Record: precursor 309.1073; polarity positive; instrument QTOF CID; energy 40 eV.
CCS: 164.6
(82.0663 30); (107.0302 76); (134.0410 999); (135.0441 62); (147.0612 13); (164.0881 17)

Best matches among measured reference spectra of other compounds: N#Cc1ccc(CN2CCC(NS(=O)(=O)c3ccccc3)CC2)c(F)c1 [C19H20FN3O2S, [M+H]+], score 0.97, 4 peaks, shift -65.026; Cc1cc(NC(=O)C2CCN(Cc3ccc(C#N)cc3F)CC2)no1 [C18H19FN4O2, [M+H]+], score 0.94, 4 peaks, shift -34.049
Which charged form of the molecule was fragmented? [M+H]+
MONOISOTOPIC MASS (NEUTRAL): 308.0995
Formula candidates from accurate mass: C7H19ClF2N6OS (+0.8 ppm), C15H17FN2O2S (+1.8 ppm), C9H20Cl2F2N4O (+5.8 ppm), C8H20ClF2N4O2P (+6.4 ppm), C17H15F3O2 (-7.8 ppm); 51 CHNOPSFCl formulas within 10 ppm
What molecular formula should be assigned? C15H17FN2O2S
Detected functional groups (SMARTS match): sulfone, tertiary amine, nitrile, benzene ring, aryl fluoride
Please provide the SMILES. N#Cc1cc(F)ccc1CN(C1CC1)C1CCS(=O)(=O)C1
